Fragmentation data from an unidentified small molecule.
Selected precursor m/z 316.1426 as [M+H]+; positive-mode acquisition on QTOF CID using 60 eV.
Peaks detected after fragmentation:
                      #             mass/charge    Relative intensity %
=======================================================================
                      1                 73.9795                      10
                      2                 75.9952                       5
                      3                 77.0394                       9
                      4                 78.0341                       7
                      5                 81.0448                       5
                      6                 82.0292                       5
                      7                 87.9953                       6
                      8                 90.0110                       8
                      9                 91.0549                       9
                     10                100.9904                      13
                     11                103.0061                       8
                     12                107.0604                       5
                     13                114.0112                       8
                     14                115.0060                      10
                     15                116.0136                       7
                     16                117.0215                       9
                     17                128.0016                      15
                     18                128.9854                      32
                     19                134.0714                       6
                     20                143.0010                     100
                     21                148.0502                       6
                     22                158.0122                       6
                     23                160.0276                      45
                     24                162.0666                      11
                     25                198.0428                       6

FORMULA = C14H22ClN3O3
GROUPS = alcohol; methoxy; aniline nitrogen; pyrimidine; aryl chloride
SMILES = CC1(C)C(OCC)CC1(O)CNc1nc(OC)ncc1Cl
